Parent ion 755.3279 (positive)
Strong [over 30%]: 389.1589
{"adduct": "[2M+Na]+", "formula": "C20H22N4O3", "fragments": "389.1589 C20H22N4NaO3+", "rdbe": "12", "instrument": "Bruker timsTOF Pro 2", "collision_energy": "stepped 20/40/60 eV", "ccs": "275.7"}
